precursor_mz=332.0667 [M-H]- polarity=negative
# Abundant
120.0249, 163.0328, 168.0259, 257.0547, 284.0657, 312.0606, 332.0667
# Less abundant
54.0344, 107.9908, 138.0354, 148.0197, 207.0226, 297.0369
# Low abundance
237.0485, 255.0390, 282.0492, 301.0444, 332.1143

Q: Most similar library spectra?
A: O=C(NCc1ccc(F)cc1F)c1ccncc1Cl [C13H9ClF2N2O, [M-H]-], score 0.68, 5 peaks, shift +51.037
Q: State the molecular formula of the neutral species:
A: C16H13F2N3OS
Q: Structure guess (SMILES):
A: Cn1nc(-c2cccs2)cc1C(=O)NCc1ccc(F)cc1F
Q: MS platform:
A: Orbitrap ID-X
Q: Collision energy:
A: NCE 20%
